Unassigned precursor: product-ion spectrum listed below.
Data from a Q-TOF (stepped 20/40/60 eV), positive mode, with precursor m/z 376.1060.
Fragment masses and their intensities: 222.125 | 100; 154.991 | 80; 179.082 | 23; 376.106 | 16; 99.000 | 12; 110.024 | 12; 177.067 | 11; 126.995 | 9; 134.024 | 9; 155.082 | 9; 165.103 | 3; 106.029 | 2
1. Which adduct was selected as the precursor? [M+H]+
2. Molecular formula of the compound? C18H18ClN3O4
3. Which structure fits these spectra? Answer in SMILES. Oc1ccc(C(=O)N2CC3CC2C3c2ocnc2C(=O)N(C)C)cc1Cl
